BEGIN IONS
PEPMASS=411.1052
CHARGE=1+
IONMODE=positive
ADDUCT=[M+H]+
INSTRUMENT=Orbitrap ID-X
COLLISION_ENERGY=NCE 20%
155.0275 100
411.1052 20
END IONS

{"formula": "C21H19ClN4OS", "fragments": "155.0275 C6H7N2OS+", "groups": "amide; thioether; benzene ring; imidazole; aryl chloride", "smiles": "Cn1ccnc1SCC(=O)N1N=C(c2ccccc2)CC1c1ccc(Cl)cc1"}
